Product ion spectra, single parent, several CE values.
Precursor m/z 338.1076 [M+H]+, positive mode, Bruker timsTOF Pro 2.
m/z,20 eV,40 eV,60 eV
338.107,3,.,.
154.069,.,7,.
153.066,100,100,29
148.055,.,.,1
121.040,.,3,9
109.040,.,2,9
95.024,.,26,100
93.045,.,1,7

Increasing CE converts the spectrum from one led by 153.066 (C7H9N2O2+) to one led by 95.024 (C4H3N2O+).
Fragments	153.066 C7H9N2O2+; 95.024 C4H3N2O+
Formula	C16H17ClFN3O2
Smiles	COCCn1ccc(C(=O)N2CCCc3cc(Cl)cc(F)c32)n1
